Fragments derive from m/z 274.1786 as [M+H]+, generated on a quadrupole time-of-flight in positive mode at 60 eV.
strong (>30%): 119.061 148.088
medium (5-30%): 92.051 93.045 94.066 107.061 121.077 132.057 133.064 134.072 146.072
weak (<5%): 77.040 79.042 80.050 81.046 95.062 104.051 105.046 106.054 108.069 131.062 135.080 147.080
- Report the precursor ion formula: C13H20N7+
- Peak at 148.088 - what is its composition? C8H10N3+
- Write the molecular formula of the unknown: C13H19N7
- Substructure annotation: tertiary amine, pyrimidine
- Identify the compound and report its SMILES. CCCCn1nnnc1CN1CCc2cncnc2C1
